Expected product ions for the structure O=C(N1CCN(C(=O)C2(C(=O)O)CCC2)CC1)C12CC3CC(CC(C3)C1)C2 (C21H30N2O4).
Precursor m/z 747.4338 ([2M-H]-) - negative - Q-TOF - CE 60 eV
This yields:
329.225 ... 999 "C20H29N2O2-"
124.077 ... 306 "C7H10NO-"
247.182 ... 248 "C15H23N2O-"
Ion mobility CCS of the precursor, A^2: 268.6
